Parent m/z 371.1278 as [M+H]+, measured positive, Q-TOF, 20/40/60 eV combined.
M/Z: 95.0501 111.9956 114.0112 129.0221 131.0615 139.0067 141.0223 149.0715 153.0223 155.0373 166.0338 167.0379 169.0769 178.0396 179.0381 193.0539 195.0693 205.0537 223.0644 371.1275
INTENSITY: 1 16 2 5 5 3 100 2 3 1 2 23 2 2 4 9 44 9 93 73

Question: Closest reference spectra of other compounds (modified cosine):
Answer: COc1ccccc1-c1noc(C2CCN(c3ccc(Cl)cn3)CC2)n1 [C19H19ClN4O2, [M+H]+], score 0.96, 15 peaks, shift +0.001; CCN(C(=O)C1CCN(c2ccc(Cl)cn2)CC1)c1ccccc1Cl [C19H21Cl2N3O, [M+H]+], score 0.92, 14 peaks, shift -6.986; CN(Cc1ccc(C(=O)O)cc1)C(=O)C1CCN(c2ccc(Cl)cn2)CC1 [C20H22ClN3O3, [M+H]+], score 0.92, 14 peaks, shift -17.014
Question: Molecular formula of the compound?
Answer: C19H19ClN4O2
Question: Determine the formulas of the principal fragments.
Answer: 195.0693 C10H12ClN2+; 193.0539 C10H10ClN2+; 167.0379 C8H8ClN2+; 141.0223 C6H6ClN2+; 111.9956 C5H3ClN+
Question: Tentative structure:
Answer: COc1ccc(-c2noc(C3CCN(c4ccc(Cl)cn4)CC3)n2)cc1
Question: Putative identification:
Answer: 5-chloro-2-{4-[3-(4-methoxyphenyl)-1,2,4-oxadiazol-5-yl]piperidin-1-yl}pyridine
